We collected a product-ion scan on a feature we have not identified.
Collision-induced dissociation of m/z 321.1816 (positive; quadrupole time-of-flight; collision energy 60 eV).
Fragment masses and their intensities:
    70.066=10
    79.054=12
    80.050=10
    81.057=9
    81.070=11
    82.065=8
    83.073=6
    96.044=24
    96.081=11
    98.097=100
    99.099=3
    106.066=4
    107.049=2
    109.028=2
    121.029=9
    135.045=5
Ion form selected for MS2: [M+H]+. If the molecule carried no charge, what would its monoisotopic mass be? 320.1736. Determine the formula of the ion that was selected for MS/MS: C17H25N2O4+. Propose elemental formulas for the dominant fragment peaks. 98.097 C6H12N+, 96.044 C5H6NO+, 79.054 C6H7+. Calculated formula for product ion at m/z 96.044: C5H6NO+. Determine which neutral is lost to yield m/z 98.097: C11H13NO4. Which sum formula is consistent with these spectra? C17H24N2O4. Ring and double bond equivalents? 7. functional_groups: alcohol, urea, benzene ring, piperidine. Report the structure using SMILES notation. CC1(O)CCCN(C(=O)NCCC2COc3ccccc3O2)C1.
